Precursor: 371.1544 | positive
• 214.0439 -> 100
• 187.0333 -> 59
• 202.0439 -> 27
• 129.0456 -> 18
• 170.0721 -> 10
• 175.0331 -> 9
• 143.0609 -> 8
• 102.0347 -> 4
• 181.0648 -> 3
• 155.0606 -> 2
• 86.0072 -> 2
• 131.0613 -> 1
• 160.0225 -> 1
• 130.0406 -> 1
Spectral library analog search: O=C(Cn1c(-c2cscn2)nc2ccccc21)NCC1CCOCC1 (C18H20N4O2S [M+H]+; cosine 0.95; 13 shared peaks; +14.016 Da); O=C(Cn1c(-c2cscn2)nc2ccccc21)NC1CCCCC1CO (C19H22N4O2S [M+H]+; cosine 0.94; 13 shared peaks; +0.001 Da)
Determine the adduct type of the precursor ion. [M+H]+
Neutral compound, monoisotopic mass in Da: 370.1463
Formulas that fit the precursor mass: C14H25F3N4S2 (-0.4 ppm), C19H22N4O2S (+2.1 ppm), C16H26N4O2S2 (-7.0 ppm), C19H19FN4O3 (+8.1 ppm); 91 CHNOPSFCl formulas within 10 ppm
Identify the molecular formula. C19H22N4O2S
Which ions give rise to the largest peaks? 214.0439 C11H8N3S+; 202.0439 C10H8N3S+; 129.0456 C8H5N2+
Please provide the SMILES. CC(NC(=O)Cn1c(-c2cscn2)nc2ccccc21)C1CCOCC1
Putative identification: N-[1-(oxan-4-yl)ethyl]-2-[2-(1,3-thiazol-4-yl)-1H-1,3-benzodiazol-1-yl]acetamide
Instrument: Bruker timsTOF Pro 2
CE: 60 eV
CCS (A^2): 187.8
